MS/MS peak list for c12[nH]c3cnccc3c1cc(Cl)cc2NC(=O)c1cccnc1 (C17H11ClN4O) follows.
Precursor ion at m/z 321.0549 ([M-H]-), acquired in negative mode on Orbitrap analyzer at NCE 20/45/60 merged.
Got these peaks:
above 30% of base peak: 242.012 [C12H5ClN3O-] 321.054 [C17H10ClN4O-]. 5-30%: 206.035 [C12H4N3O-]. below 5%: 178.041 [C11H4N3-] 199.006 [C11H4ClN2-] 215.025.
